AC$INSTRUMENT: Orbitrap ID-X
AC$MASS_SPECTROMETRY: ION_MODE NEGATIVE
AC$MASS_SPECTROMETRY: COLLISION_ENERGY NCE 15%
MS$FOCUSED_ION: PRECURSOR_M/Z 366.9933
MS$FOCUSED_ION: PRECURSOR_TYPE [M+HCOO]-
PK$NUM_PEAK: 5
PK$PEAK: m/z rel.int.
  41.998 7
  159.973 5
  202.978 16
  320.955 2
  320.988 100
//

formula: C11H12Cl2N2O3S
smiles: O=C(Nc1ccc(Cl)c(Cl)c1)NC1CCS(=O)(=O)C1
